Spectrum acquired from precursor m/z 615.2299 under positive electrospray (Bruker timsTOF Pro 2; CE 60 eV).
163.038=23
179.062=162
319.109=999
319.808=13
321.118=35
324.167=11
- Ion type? [2M+Na]+
- What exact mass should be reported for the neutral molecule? 296.1195
- Composition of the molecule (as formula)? C14H20N2O3S
- Annotate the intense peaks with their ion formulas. 179.062 C7H12N2NaS+
- 2D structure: c1(CCNC(=O)C2CCC(C(=O)O)C2)ncc(CC)s1
